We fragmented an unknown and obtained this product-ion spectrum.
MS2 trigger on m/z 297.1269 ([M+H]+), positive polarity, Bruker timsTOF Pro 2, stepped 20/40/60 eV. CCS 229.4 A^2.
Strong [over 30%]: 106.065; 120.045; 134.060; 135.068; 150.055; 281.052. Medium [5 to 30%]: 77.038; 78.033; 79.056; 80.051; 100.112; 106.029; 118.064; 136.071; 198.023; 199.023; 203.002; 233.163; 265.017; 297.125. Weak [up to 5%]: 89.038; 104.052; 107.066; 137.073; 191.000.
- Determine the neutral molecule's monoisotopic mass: 296.1195
- Precursor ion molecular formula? C14H21N2O3S+
- Determine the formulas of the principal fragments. 198.023 C8H8NO3S+; 135.068 C8H9NO+; 134.060 C8H8NO+; 120.045 C7H6NO+; 106.065 C7H8N+
- Interpret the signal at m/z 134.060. C8H8NO+
- Neutral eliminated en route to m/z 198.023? C6H13N
- Which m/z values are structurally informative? 77.038 = phenyl
- Determine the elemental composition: C14H20N2O3S
- Total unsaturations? 6
- Substructures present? aniline nitrogen; sulfonamide; benzene ring
- Give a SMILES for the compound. O=S(=O)(N1CCCCCC1)N1CCOc2ccccc21
